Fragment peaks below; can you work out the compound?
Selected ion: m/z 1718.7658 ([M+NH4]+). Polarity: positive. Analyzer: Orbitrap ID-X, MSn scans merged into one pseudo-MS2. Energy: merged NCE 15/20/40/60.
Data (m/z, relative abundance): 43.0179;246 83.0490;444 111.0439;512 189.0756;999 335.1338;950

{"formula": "C77H120O41", "class": "Lipids and lipid-like molecules > Prenol lipids > Terpene glycosides", "smiles": "C1(O)C(OC2C(O)C(OC3C(OC(=O)C45CCC(C)(C)CC4C4=CCC6C7(C)CCC(OC8OC(C(=O)O)C(O)C(OC9OCC(O)C(O)C9O)C8OC8OC(CO)C(O)C(O)C8O)C(C)(C=O)C7CCC6(C)C4(C)CC5)OC(C)C(OC(C)=O)C3O)OC(C)C2OC2OCC(O)C(OC3OCC(O)C(O)C3O)C2O)OC(CO)C(O)C1O"}
